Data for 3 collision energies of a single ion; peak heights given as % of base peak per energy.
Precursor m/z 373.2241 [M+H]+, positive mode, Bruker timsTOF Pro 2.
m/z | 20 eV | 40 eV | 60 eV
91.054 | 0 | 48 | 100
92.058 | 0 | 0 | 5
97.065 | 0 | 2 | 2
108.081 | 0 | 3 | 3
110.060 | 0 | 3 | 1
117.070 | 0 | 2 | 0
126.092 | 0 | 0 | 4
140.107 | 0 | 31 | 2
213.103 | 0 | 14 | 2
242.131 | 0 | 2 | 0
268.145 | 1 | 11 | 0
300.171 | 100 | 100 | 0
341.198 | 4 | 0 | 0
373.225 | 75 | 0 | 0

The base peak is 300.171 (C17H22N3O2+) when the collision energy is low and 91.054 (C7H7+) when it is high.
formula	C20H28N4O3
smiles	COC1(c2nc(Cc3ccccc3)no2)CCN(C(C)C(=O)N(C)C)CC1
